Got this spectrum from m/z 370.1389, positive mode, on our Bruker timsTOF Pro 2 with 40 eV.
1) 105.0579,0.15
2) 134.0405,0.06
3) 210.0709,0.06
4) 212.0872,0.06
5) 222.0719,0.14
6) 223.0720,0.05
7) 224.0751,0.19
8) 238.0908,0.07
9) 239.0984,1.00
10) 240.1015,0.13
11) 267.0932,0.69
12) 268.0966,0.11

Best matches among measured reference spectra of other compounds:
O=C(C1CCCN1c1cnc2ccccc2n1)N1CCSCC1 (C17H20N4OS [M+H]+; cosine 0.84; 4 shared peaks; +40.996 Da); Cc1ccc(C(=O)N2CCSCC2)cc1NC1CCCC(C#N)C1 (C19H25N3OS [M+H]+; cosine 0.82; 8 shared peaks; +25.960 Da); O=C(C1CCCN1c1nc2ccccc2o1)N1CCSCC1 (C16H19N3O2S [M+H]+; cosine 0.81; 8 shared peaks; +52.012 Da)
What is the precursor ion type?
[M+H]+
Monoisotopic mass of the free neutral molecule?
369.1311
What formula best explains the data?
C20H20FN3OS
Give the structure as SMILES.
Cc1c(NCc2cc(F)ccc2C#N)cccc1C(=O)N1CCSCC1
Common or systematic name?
4-fluoro-2-({[2-methyl-3-(thiomorpholine-4-carbonyl)phenyl]amino}methyl)benzonitrile
